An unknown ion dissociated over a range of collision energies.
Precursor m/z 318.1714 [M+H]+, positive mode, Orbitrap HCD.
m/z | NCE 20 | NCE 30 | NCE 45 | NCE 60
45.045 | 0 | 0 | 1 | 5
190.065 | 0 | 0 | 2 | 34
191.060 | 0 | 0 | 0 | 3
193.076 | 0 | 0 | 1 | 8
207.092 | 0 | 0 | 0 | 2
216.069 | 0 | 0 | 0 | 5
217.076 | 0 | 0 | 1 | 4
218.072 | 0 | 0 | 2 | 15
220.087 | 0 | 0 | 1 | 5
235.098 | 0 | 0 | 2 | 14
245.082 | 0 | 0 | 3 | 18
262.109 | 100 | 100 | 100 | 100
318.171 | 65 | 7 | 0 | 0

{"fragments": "262.109 C15H12N5+, 245.082 C15H9N4+", "formula": "C19H19N5", "smiles": "CC(C)(C)n1nc(-c2cccc3ccccc23)c2c(N)ncnc21"}
